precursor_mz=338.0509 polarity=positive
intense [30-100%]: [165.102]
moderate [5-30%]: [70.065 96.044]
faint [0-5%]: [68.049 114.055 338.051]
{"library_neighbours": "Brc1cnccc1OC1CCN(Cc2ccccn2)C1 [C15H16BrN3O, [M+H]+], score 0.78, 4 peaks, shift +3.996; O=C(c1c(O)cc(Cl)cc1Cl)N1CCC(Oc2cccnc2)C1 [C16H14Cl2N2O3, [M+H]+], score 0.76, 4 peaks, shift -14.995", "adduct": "[M+H]+", "formula": "C14H16BrN3O2", "diagnostic_ions": "70.065 = pyrrolinium (proline/pyrrolidine immonium)", "groups": "tertiary amine; pyridine; pyrrolidine; aryl bromide", "name": "3-bromo-4-({1-[(2-methyl-1,3-oxazol-4-yl)methyl]pyrrolidin-3-yl}oxy)pyridine", "smiles": "c1oc(C)nc1CN1CCC(Oc2ccncc2Br)C1", "instrument": "Orbitrap ID-X", "collision_energy": "NCE 20"}
